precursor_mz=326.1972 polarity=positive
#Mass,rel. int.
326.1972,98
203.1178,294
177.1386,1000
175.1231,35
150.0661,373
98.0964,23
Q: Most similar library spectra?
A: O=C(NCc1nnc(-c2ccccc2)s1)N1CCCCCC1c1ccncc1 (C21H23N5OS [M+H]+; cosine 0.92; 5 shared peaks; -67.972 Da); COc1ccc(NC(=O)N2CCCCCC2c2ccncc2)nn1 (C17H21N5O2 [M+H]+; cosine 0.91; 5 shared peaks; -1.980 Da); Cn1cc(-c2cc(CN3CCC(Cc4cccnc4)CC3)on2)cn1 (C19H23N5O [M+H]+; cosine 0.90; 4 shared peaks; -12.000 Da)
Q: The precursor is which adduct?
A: [M+H]+
Q: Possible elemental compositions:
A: C18H23N5O (-1.0 ppm), C10H25ClFN9 (-1.9 ppm), C13H23F4N5 (+3.0 ppm); 10 CHNOPSFCl formulas within 5 ppm
Q: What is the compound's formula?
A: C18H23N5O
Q: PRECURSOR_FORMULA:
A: C18H24N5O+
Q: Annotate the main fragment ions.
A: 203.1178 C12H15N2O+, 177.1386 C11H17N2+, 175.1231 C11H15N2+, 150.0661 C7H8N3O+
Q: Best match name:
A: N-[(2-methylpyrimidin-4-yl)methyl]-2-(pyridin-4-yl)azepane-1-carboxamide
Q: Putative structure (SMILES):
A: Cc1nccc(CNC(=O)N2CCCCCC2c2ccncc2)n1
Q: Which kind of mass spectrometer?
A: Orbitrap ID-X
Q: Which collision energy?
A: 20% (normalized)
